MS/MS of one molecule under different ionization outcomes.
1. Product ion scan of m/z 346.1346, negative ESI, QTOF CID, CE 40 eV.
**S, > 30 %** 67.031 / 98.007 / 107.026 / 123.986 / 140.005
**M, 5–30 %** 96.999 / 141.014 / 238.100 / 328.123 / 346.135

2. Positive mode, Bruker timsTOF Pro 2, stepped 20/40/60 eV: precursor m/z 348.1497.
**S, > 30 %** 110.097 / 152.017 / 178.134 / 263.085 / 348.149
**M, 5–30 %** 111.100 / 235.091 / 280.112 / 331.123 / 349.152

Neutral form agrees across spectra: 347.1419 from 346.1346 as [M-H]-, 347.1424 from 348.1497 as [M+H]+.
{"formula": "C16H21N5O2S", "fragments": "from the [M+H]+ precursor, 280.112 C13H18N3O2S+, 263.085 C13H15N2O2S+, 178.134 C10H16N3+, 152.017 C7H6NOS+, 110.097 C7H12N+", "smiles": "CC(C(=O)Nc1sccc1C(N)=O)N1CCCC1Cn1cccn1"}
